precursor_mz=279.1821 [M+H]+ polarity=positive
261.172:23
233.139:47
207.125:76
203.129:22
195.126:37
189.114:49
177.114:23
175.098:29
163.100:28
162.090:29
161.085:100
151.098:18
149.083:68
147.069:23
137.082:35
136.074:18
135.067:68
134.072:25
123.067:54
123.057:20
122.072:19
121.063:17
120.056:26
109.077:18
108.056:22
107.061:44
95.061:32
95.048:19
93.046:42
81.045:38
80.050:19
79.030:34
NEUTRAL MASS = 278.1743
FORMULA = C14H22N4O2
FRAGMENTS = 233.139 C12H17N4O+; 207.125 C10H15N4O+; 189.114 C10H13N4+; 161.085 C8H9N4+; 149.083 C7H9N4+; 135.067 C6H7N4+; 123.067 C5H7N4+; 81.045 C4H5N2+
GROUPS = alcohol, pyrrolidine, pyrimidine
SMILES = OCC1CCCN1c1cc(N2CCCOCC2)ncn1
INSTRUMENT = Bruker timsTOF Pro 2
COLLISION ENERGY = 60 eV
CCS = 166.2
